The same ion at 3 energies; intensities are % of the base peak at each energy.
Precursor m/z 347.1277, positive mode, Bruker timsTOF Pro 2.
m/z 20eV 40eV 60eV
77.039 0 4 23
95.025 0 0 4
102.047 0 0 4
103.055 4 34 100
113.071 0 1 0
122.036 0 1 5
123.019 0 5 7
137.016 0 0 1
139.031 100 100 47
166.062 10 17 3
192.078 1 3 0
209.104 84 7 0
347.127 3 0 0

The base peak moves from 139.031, C8H8Cl+, at the lowest energy to 103.055, C8H7+, at the highest.
Precursor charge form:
[M+H]+
Write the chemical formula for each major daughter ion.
209.104 C9H13N4O2+, 166.062 C7H8N3O2+, 139.031 C8H8Cl+, 103.055 C8H7+, 77.039 C6H5+
What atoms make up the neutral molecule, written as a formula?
C17H19ClN4O2
Can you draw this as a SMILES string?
CC(c1ccc(Cl)cc1)N1CCN(C(=O)c2ccc(=O)[nH]n2)CC1
